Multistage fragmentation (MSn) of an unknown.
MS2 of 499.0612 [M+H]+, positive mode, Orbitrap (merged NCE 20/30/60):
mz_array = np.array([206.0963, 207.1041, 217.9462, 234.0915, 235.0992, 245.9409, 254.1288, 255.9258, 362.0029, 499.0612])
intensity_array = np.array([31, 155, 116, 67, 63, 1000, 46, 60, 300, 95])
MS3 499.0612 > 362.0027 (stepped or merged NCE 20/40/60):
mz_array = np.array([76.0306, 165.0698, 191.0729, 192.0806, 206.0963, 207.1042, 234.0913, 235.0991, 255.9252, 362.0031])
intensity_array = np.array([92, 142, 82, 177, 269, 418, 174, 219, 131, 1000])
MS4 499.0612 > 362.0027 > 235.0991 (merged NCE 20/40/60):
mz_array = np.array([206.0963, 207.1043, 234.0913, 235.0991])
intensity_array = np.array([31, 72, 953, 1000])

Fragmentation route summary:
C22H20IN4O2+ -(C6H7N3O)-> C16H13INO+ -(I)-> C16H13NO+
Question: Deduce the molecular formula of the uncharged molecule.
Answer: C22H19IN4O2
Question: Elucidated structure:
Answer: Cc1ccc(C2Nc3ccc(I)cc3C(=O)N2NC(=O)c2ccncc2)c(C)c1
Question: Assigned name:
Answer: N-(2-(2,4-dimethylphenyl)-6-iodo-4-oxo-1,4-dihydro-3(2H)-quinazolinyl)isonicotinamide
